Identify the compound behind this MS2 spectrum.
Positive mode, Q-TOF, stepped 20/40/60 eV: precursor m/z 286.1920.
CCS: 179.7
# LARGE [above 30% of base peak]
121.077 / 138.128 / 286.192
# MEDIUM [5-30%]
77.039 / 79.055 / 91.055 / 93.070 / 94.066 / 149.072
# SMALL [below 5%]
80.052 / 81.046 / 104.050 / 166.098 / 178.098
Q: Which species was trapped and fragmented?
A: [M+H]+
Q: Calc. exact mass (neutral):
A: 285.1841
Q: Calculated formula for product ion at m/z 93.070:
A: C7H9+
Q: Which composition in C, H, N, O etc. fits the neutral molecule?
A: C17H23N3O
Q: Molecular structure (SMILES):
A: N(CC1CC2C=CC1CC2)C(=O)C1CCc2cn[nH]c2C1
